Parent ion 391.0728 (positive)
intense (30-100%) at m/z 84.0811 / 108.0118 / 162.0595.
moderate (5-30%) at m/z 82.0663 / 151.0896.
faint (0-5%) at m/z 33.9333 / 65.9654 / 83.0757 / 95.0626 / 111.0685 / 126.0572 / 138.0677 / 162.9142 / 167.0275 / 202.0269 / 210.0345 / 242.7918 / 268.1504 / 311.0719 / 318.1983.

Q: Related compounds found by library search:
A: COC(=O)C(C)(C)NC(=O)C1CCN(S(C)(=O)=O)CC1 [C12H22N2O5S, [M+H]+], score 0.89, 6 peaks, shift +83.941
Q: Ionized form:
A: [M+H]+
Q: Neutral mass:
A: 390.0652
Q: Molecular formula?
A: C15H19ClN2O6S
Q: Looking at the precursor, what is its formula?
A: C15H20ClN2O6S+
Q: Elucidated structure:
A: CS(=O)(=O)N1CCC(C(=O)Nc2ccc(OCC(=O)O)c(Cl)c2)CC1
Q: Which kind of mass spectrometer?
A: Bruker timsTOF Pro 2
Q: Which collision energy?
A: 40 eV
Q: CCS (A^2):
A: 148.7
